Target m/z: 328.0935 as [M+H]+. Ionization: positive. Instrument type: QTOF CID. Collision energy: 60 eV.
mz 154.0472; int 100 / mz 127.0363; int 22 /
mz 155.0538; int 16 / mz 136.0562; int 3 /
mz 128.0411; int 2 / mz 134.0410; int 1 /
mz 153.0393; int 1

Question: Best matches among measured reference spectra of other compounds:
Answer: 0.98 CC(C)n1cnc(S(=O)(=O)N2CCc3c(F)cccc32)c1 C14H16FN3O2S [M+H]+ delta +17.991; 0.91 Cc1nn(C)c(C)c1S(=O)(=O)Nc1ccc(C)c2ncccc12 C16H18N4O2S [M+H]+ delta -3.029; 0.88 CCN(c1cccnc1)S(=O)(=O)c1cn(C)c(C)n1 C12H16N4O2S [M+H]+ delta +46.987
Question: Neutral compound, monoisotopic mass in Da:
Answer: 327.0853
Question: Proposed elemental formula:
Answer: C14H15F2N3O2S
Question: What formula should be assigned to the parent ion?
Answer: C14H16F2N3O2S+
Question: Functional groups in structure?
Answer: aniline nitrogen; sulfonamide; benzene ring; imidazole; aryl fluoride
Question: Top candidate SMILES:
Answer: n1cn(C(C)C)cc1S(=O)(=O)N1CCc2c(F)cc(F)cc21
